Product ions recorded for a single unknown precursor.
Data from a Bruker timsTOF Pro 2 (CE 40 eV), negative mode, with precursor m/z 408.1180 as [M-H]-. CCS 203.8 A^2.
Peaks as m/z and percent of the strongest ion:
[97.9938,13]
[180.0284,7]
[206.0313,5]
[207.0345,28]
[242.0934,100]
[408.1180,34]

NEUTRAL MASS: 409.1260
PRECURSOR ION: C22H19FN3O2S-
FRAGMENTS: 206.0313 C10H7FN2S-; 97.9938 C3H2N2S-
FORMULA: C22H20FN3O2S
RDBE: 14
GROUPS: amide, benzene ring, pyrrolidine, thiazole, aryl fluoride
SMILES: O=C(Nc1ncc(Cc2ccc(F)cc2)s1)C1CCCN1C(=O)c1ccccc1
NAME: 1-benzoyl-N-{5-[(4-fluorophenyl)methyl]-1,3-thiazol-2-yl}pyrrolidine-2-carboxamide
